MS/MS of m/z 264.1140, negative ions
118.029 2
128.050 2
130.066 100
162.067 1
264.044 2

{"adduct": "[M-H]-", "neutral_mass": "265.1215", "formula": "C16H15N3O", "rdbe": "11", "smiles": "Cc1ccncc1NC(=O)C(C)c1cccc(C#N)c1", "instrument": "Orbitrap ID-X", "collision_energy": "NCE 30%"}
